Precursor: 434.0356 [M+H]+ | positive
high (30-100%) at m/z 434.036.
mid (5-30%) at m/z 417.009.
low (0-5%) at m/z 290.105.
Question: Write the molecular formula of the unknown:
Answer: C18H16IN3O2
Question: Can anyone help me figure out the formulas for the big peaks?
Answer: 417.009 C18H14IN2O2+
Question: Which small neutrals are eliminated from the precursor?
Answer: H3N (ammonia) to 417.009
Question: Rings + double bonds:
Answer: 12
Question: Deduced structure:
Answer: COc1cccc(Nc2c(C(N)=O)cnc3c(C)cc(I)cc23)c1
Question: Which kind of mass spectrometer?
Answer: Orbitrap ID-X
Question: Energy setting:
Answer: 20% (normalized)
